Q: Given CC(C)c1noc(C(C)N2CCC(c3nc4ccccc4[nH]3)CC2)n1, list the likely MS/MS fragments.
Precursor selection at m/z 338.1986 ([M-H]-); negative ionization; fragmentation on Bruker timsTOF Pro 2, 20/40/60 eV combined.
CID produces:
226.135 100 C14H16N3-
338.199 57 C19H24N5O-
157.077 13 C10H9N2-
143.062 8 C9H7N2-
156.070 8 C10H8N2-
169.077 6 C11H9N2-
183.093 5 C12H11N2-
171.093 2 C11H11N2-
CCS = 188.1
